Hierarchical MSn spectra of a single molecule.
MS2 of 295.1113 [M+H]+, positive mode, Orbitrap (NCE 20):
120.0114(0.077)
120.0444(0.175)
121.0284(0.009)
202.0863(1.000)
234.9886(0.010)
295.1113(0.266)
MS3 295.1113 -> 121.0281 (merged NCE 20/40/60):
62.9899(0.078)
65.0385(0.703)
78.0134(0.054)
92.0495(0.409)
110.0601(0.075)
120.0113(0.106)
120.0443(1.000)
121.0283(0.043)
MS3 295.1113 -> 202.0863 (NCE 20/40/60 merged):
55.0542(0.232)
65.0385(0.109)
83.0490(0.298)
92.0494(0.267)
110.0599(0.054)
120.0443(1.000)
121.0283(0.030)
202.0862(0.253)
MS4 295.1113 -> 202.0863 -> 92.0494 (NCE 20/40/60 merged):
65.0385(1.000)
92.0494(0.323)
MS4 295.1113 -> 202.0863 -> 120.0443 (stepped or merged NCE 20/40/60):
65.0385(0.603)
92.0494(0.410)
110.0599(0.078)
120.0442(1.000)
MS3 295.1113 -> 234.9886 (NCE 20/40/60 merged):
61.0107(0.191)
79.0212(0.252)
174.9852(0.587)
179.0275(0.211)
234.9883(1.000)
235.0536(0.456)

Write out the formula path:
C14H19N2O3S+ -(C2H7NOS)-> C12H12NO2+ -(C6H6O2)-> C6H6N+
C14H19N2O3S+ -(C2H7NOS)-> C12H12NO2+ -(C5H6O)-> C7H6NO+
{"formula": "C14H18N2O3S", "smiles": "c1cc(NC(=O)C2CC2C)ccc1C(=O)N=S(C)(C)=O", "name": "N-[dimethyl(oxo)-lambda6-sulfanylidene]-4-(2-methylcyclopropaneamido)benzamide"}
